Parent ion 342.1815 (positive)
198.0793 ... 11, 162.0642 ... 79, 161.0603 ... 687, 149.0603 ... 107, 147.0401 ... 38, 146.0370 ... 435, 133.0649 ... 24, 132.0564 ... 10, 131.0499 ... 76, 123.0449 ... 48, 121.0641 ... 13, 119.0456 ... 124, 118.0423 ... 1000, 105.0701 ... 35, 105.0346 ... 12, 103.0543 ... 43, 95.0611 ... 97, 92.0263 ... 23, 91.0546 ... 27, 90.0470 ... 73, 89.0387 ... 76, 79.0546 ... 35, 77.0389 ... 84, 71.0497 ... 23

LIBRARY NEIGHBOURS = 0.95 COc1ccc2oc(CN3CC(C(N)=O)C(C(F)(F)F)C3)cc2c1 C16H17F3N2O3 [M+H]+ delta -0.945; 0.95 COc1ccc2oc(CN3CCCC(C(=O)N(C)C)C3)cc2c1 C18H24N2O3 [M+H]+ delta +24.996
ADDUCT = [M+H]+
FORMULA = C19H23N3O3
GROUPS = methoxy, secondary amine, benzene ring, furan, pyrazole
SMILES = COc1ccc2oc(CNC3CCCOC3c3cnn(C)c3)cc2c1
INSTRUMENT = Bruker timsTOF Pro 2
COLLISION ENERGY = 60 eV
CCS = 187.3
